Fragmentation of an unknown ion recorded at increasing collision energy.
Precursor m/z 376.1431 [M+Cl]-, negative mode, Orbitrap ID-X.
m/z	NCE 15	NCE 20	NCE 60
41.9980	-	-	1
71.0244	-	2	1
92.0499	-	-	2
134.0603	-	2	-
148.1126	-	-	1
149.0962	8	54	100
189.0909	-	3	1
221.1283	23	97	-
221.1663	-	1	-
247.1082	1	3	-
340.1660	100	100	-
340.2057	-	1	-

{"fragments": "340.1660 C19H22N3O3-", "formula": "C19H23N3O3", "smiles": "C(=O)(COc1cc(C)ccc1C(C)C)NNC(=O)Nc1ccccc1"}
